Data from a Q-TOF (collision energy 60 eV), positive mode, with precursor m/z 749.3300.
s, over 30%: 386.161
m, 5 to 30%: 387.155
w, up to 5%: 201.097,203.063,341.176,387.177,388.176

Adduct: [2M+Na]+
Formula: C20H21N5O2
